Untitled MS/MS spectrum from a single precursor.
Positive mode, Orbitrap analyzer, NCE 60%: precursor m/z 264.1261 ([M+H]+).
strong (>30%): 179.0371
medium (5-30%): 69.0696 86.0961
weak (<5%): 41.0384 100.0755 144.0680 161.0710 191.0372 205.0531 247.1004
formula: C14H18ClN3
name: Didesethyl Chloroquine
smiles: CC(CCCN)Nc1ccnc2cc(Cl)ccc12
